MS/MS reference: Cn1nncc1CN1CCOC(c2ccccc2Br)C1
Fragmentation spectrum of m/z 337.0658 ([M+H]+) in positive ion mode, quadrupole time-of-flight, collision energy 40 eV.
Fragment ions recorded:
Large, > 30 %: 130.0654 [C9H8N+] 144.0807 [C10H10N+] 168.9651 [C7H6Br+] 224.0077 [C10H11BrN+] 254.0181 [C11H13BrNO+]. Medium, 5–30 %: 84.0569 [C3H6N3+] 96.0565 [C4H6N3+] 104.0634 [C8H8+] 116.0628 [C9H8+] 117.0708 [C9H9+] 118.0789 [C9H10+] 145.0887 [C10H11N+] 182.9809 [C8H8Br+]. Small, ≤ 5 %: 103.0550 [C8H7+] 157.0888 [C11H11N+].
